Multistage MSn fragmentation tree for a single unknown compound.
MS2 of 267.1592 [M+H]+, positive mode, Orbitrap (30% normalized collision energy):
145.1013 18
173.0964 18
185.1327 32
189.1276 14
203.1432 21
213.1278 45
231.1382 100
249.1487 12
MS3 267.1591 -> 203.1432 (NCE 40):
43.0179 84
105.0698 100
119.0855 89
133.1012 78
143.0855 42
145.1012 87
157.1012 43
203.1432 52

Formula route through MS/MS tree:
C15H23O4+ -(CH4O3)-> C14H19O+
{"formula": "C15H22O4", "class": "Prenol lipids / Terpene lactones", "smiles": "CC1(O)CC2OC(=O)C(C)=C2CC2C1CCC2(C)O", "name": "Zedoalactone c"}
